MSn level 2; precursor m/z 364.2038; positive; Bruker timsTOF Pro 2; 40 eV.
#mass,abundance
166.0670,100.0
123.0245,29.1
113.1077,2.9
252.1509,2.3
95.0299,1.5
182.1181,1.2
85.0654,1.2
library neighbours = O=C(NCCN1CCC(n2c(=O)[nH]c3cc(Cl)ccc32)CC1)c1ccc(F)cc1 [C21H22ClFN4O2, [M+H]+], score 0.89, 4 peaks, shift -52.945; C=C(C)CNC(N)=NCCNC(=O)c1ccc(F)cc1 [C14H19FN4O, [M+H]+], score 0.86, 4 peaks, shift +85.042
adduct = [M+H]+
candidate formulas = C14H30ClN7S (-1.8 ppm), C19H26FN3O3 (+1.9 ppm), C16H31Cl2N5 (+2.4 ppm), C17H28F3N3S (+2.5 ppm), C12H23F2N9O2 (+6.2 ppm); 43 CHNOPSFCl formulas within 10 ppm
formula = C19H26FN3O3
smiles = O=C(NCCN1CCN(C(=O)C2CCCOC2)CC1)c1ccccc1F
